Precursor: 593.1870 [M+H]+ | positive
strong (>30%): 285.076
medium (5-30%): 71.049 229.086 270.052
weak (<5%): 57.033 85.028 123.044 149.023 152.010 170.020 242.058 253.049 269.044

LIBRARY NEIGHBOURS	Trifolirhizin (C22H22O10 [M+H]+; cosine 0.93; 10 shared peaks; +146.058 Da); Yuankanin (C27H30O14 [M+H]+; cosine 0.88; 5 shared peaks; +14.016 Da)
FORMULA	C28H32O14
CLASS	Isoflavonoid O-glycosides
SMILES	COc1ccc(-c2coc3cc(OC4OC(COC5OC(C)C(O)C(O)C5O)C(O)C(O)C4O)cc(O)c3c2=O)cc1
INSTRUMENT	Orbitrap ID-X
COLLISION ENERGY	60% (normalized)
